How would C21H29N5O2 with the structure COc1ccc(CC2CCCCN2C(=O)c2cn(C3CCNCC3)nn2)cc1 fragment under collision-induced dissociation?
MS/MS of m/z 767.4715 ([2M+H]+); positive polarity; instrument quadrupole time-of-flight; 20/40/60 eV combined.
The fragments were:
**major** 384.240
**moderate** 273.160, 206.154, 301.192
**minor** 84.082, 301.166, 256.135, 204.139, 258.150, 275.176
Ion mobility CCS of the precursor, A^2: 280.1
